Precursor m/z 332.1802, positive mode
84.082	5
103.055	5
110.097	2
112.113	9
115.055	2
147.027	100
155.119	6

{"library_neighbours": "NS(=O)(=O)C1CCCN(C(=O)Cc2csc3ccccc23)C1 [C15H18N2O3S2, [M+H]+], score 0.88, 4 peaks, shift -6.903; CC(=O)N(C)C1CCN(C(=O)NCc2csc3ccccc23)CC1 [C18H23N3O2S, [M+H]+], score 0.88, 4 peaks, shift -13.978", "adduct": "[M+H]+", "candidate_formulas": "C18H25N3OS (+3.3 ppm), C10H21F4N7O (-4.4 ppm), C20H26ClNO (+7.9 ppm), C15H21N7O2 (-8.3 ppm), C17H24F3NO2 (-9.0 ppm); 34 CHNOPSFCl formulas within 10 ppm", "formula": "C18H25N3OS", "fragments": "155.119 C8H15N2O+, 147.027 C9H7S+, 112.113 C7H14N+, 84.082 C5H10N+", "diagnostic_ions": "84.082 = tetrahydropyridinium (piperidine type)", "smiles": "CCN1CCC(NC(=O)N(C)Cc2csc3ccccc23)CC1", "instrument": "Bruker timsTOF Pro 2", "collision_energy": "60 eV", "ccs": "175.4"}
